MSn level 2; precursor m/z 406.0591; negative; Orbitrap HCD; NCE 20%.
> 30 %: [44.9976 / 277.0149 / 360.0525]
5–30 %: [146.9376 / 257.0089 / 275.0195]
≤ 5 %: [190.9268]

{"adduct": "[M+HCOO]-", "formula": "C15H12ClF4N3O", "fragments": "360.0525 C15H11ClF4N3O-, 277.0149 C11H6ClF4N2-, 257.0089 C11H5ClF3N2-", "neutral_losses": "CH2O2 (formic acid from the adduct) to 360.0525", "smiles": "Cn1cc(C(F)(F)F)nc1-c1cc(C(=O)NC2CC2)c(Cl)cc1F"}
